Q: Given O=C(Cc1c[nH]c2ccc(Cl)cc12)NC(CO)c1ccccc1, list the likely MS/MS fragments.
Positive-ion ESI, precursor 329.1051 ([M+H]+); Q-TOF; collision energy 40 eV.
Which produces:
77.0386:5[C6H5+] 79.0543:4[C6H7+] 91.0543:2[C7H7+] 103.0546:34[C8H7+] 120.0811:9[C8H10N+] 121.0651:11[C8H9O+] 164.0270:100[C9H7ClN+] 192.0214:2[C10H7ClNO+]
CCS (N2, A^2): 171.9
